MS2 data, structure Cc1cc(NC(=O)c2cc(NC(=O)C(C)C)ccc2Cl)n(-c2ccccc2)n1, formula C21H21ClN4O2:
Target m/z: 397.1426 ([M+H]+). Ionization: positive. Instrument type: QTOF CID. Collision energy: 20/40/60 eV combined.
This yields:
- Intense [over 30%]: 224.0485 397.1444 [C21H22ClN4O2+]
- Moderate [5 to 30%]: 126.0109 [C6H5ClN+] 154.0060 [C7H5ClNO+] 196.0530 [C10H11ClNO+]
- Faint [up to 5%]: 90.0345 [C6H4N+] 99.0002 175.0878 181.0292
Ion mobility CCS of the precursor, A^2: 201.1
